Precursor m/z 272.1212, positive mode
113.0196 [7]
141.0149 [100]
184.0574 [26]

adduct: [M+H]+
neutral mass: 271.1132
formula: C12H15F2N3O2
fragments: 184.0574 C9H8F2NO+; 141.0149 C7H3F2O+; 113.0196 C6H3F2+
smiles: N(CCNC(=O)NCC)C(=O)c1ccc(F)cc1F
instrument: Bruker timsTOF Pro 2
collision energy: 40 eV
ccs: 158.5
